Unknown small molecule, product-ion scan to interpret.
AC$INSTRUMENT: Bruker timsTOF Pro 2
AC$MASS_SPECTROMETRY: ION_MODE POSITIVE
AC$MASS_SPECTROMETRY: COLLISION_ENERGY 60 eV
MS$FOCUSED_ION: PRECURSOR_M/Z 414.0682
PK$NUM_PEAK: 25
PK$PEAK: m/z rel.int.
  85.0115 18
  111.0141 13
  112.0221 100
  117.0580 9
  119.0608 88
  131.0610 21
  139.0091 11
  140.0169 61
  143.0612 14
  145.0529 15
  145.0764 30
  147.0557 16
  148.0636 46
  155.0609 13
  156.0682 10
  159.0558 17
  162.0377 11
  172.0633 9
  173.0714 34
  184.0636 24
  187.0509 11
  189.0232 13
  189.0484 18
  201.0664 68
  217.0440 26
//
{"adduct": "[M+H]+", "formula": "C20H16ClN3O3S", "smiles": "Cc1nc(COc2ccc(Cl)cc2)sc1C(=O)N1CC(=O)Nc2ccccc21"}
